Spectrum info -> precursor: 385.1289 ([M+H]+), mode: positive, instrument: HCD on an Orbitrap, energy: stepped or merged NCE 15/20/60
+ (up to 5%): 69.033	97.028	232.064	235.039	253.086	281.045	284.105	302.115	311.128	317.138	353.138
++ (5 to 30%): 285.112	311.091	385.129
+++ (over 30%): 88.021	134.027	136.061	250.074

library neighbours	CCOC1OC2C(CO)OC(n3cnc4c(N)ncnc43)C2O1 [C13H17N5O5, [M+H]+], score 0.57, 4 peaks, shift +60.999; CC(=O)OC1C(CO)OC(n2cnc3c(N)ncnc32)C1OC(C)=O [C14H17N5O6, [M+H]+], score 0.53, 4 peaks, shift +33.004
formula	C14H20N6O5S
class	Nucleosides, nucleotides, and analogues > 5-deoxyribonucleosides > 5-deoxy-5-thionucleosides
np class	Carbohydrates; Nucleosides
smiles	Nc1ncnc2c1ncn2C1OC(CSCCC(N)C(=O)O)C(O)C1O
name	S-adenosylhomocysteine
main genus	Homo
